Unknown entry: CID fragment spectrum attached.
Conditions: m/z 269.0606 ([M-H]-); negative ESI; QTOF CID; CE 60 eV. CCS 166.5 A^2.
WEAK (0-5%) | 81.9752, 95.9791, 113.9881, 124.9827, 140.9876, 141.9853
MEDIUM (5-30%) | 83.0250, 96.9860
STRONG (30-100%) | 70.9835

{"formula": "C11H14N2O4S", "smiles": "CC(=O)Nc1nc(C(=O)OCC2(C)COC2)cs1", "name": "(3-methyloxetan-3-yl)methyl 2-acetamido-1,3-thiazole-4-carboxylate"}
